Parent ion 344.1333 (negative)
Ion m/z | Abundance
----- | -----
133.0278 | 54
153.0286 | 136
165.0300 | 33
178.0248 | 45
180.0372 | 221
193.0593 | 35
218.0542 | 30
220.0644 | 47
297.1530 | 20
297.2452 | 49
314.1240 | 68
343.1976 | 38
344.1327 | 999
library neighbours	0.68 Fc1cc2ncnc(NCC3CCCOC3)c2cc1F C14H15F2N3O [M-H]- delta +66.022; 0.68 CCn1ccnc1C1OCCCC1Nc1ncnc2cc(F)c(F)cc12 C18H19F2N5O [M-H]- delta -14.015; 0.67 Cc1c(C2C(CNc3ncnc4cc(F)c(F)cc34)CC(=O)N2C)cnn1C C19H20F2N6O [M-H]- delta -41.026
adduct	[M-H]-
candidate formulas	C12H23N7OS2 (+0.1 ppm), C13H29Cl2N3OS (-0.8 ppm), C17H17F2N5O (+1.3 ppm); 59 CHNOPSFCl formulas within 10 ppm
formula	C17H17F2N5O
fragments	314.1240 C16H14F2N5-; 180.0372 C8H4F2N3-; 178.0248 C8H2F2N3-
rdbe	11
smiles	CCn1ccnc1C1OCCC1Nc1ncnc2cc(F)c(F)cc12
instrument	Bruker timsTOF Pro 2
collision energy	20/40/60 eV combined
ccs	188.7
